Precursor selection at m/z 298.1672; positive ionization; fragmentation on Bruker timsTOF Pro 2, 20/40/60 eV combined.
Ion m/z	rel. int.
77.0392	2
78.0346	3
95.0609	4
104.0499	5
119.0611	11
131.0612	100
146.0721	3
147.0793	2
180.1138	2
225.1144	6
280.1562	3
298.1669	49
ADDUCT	[M+H]+
FORMULA	C16H19N5O
SMILES	Cn1ccnc1C1OCCC1NCc1cccc2nccn12
